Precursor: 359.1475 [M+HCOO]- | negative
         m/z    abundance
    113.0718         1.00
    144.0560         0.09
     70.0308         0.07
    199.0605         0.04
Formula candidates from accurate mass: C15H18N6O2 (+0.6 ppm), C14H22N2O6 (+4.8 ppm), C14H23ClN4O2 (-5.3 ppm), C10H24FN4O4P (-8.3 ppm); 36 CHNOPSFCl formulas within 10 ppm
What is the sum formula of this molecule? C15H18N6O2
Assign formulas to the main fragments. 144.0560 C8H6N3-, 113.0718 C5H9N2O-, 70.0308 C3H4NO-
Annotation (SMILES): NC(=O)C1CCN(C(=O)NCc2ccnc(-n3cccn3)c2)C1
Name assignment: N1-{[2-(1H-pyrazol-1-yl)pyridin-4-yl]methyl}pyrrolidine-1,3-dicarboxamide
MS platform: Bruker timsTOF Pro 2
Which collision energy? 40 eV
CCS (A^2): 188.8
